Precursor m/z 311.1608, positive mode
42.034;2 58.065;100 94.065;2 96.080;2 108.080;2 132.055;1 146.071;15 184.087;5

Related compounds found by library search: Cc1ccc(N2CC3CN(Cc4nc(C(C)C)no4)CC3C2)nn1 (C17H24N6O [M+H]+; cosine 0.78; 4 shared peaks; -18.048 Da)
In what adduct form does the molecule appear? [M+H]+
Mass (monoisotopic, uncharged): 310.1542
Identify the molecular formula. C16H18N6O
Groups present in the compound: tertiary amine, nitrile, pyridine, pyrrolidine
SMILES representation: Cc1nnc(CN2CC3CN(c4ccc(C#N)cn4)CC3C2)o1
Instrument: Orbitrap ID-X
Which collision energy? 60% (normalized)
